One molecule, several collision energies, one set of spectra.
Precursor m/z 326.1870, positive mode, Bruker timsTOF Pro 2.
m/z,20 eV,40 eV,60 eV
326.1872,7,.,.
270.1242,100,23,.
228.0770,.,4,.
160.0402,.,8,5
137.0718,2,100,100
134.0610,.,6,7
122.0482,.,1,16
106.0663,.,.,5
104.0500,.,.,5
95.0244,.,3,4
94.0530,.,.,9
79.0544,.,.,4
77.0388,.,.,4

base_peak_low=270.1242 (C15H16N3O2+); base_peak_high=137.0718 (C7H9N2O+)
Precursor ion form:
[M+H-NH3]+
Annotated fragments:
270.1242 C15H16N3O2+, 137.0718 C7H9N2O+
Suggest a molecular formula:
C19H26N4O2
Putative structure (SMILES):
Cc1cccc(NC(=O)c2cc(C(C)C)n(C(C)(C)C)n2)c1C(N)=O
